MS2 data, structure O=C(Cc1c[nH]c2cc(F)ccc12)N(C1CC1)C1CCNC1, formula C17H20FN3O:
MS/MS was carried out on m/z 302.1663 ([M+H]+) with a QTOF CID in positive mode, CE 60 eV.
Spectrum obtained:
68.050 5
70.066 4
101.039 17
121.046 5
128.050 16
146.041 6
148.057 100
Collision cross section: 171.9
